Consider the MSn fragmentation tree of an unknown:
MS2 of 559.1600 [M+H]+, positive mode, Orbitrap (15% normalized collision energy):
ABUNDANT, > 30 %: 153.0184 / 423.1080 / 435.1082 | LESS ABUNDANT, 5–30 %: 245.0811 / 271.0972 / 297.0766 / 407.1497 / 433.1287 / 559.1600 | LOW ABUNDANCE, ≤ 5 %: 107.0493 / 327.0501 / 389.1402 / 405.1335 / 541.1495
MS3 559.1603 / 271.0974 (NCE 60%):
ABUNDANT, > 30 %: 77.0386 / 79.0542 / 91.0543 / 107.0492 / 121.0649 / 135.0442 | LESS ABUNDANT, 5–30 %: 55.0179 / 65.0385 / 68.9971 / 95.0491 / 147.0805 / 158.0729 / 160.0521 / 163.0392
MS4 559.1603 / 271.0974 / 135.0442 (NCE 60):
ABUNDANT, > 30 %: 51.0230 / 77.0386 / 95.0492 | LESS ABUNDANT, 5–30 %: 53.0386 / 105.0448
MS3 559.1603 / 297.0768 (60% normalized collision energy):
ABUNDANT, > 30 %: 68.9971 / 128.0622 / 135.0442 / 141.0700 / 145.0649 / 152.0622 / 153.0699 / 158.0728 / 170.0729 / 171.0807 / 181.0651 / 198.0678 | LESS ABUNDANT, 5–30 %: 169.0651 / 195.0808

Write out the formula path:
C31H27O10+, minus C15H12O6 gives C16H15O4+, minus C8H8O2 gives C8H7O2+
C31H27O10+, minus C14H14O5 gives C17H13O5+
Formula: C31H26O10
Class: Phenylpropanoids and polyketides > Isoflavonoids > Pyranoisoflavonoids
Smiles: COc1ccc(C2Oc3cc(O)cc(O)c3C(=O)C2c2c(O)cc3c(c2O)CC(O)C(c2ccc(O)cc2)O3)cc1
